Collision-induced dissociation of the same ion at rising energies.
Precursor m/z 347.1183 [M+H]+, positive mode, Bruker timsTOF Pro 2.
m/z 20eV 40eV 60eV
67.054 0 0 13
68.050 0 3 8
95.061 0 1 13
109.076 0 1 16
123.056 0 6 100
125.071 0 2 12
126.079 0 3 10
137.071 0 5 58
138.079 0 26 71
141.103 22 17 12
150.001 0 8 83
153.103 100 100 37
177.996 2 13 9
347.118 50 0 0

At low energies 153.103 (C8H13N2O+) dominates the spectrum; 123.056 (C6H7N2O+) does so at high energies.
Peak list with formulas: 177.996 C8H4NO2S+, 153.103 C8H13N2O+, 150.001 C7H4NOS+, 141.103 C7H13N2O+, 138.079 C7H10N2O+, 137.071 C7H9N2O+, 126.079 C6H10N2O+, 125.071 C6H9N2O+. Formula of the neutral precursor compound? C16H18N4O3S. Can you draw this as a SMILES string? CCc1nn(C)c(OC)c1CNC(=O)c1cnc(-c2ccco2)s1.
